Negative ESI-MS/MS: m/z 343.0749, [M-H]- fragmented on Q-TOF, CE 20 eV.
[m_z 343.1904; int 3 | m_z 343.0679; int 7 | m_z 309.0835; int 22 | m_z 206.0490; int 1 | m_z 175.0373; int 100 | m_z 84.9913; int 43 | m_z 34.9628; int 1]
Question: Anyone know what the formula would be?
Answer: C15H15F3N2O2S
Question: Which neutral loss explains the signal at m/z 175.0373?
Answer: C7H8N2OS
Question: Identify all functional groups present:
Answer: amide; benzene ring; thiazole; trifluoromethyl
Question: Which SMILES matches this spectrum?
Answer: CCC(NC(=O)Cc1cccc(OC(F)(F)F)c1)c1nccs1
